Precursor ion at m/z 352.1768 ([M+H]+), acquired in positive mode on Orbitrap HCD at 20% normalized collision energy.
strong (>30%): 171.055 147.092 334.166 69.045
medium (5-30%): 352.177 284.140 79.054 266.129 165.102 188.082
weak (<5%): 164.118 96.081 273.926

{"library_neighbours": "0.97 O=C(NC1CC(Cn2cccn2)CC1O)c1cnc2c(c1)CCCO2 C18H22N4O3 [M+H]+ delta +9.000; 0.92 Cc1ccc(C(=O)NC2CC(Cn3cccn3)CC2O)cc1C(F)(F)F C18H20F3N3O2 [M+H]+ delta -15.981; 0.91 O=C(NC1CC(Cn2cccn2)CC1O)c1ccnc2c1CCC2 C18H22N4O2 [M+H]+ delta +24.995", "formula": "C19H21N5O2", "groups": "amide, alcohol, benzene ring, pyrazole", "smiles": "O=C(NC1CC(Cn2cccn2)CC1O)c1cccc(-c2ccn[nH]2)c1", "name": "rac-N-[(1R,2R)-2-hydroxy-4-[(1H-pyrazol-1-yl)methyl]cyclopentyl]-3-(1H-pyrazol-3-yl)benzamide"}
